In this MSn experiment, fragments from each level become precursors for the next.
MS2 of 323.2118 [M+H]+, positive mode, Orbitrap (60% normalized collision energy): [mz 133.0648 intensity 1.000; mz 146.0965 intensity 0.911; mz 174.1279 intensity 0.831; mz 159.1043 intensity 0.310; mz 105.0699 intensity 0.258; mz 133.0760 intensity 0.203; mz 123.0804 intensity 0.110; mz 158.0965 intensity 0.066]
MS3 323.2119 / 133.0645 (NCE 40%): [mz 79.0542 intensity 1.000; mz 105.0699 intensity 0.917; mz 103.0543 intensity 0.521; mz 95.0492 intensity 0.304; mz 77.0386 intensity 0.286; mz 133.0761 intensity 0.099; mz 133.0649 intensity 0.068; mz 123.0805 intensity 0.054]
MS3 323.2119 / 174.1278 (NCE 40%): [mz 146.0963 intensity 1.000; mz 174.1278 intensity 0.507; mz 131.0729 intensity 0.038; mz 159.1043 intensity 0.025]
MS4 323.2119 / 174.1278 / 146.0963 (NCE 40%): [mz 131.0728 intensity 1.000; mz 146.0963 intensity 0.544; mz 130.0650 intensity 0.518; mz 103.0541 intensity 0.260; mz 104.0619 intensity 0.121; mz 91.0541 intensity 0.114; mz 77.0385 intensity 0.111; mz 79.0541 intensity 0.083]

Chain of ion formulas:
C21H27N2O+, minus C12H18N2 gives C9H9O+
C21H27N2O+, minus C9H11NO gives C12H16N+, minus C2H4 gives C10H12N+
1. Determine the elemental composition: C21H26N2O
2. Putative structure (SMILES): Cc1ccc(C(=O)NCCc2ccc3c(c2)CCCN3C)cc1C
